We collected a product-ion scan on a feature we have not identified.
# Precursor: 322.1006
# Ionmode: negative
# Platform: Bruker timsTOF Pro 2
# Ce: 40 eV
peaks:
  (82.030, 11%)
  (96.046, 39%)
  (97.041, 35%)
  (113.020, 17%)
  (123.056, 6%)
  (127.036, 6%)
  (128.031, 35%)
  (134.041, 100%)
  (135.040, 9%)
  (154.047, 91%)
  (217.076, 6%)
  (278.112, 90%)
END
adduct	[M-H]-
neutral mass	323.1081
formula	C15H15F2N3O3
rdbe	9
smiles	O=C(O)c1coc(CN2CCN(c3cc(F)ccc3F)CC2)n1
name	2-{[4-(2,5-difluorophenyl)piperazin-1-yl]methyl}-1,3-oxazole-4-carboxylic acid
